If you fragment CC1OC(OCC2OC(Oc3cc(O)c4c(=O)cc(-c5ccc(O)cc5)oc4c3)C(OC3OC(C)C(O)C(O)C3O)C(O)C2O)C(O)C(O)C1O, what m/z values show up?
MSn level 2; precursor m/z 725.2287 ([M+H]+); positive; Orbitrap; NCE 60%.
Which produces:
Product m/z:
71.0487, 85.0280, 153.0178, 271.0601
Height:
5, 5, 6, 100
assignment:
C4H7O+, C4H5O2+, C7H5O4+, C15H11O5+
